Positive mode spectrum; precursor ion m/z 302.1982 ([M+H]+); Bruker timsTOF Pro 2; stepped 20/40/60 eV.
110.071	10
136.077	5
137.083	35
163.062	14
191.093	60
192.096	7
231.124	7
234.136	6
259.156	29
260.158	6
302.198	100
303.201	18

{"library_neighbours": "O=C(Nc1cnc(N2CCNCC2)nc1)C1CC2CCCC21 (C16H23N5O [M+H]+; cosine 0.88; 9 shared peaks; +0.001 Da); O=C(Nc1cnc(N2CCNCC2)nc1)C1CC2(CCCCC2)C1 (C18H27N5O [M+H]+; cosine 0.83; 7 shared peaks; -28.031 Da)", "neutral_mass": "301.1903", "candidate_formulas": "C16H23N5O (+2.2 ppm), C14H28N3O2P (-3.3 ppm), C16H31NS2 (+3.8 ppm), C15H28ClN3O (-3.9 ppm), C13H27N5OS (-9.0 ppm); 10 CHNOPSFCl formulas within 10 ppm", "formula": "C16H23N5O", "fragments": "259.156 C14H19N4O+; 191.093 C9H11N4O+; 137.083 C6H9N4+", "smiles": "O=C(Nc1cnc(N2CCNCC2)nc1)C1CCC12CCC2"}
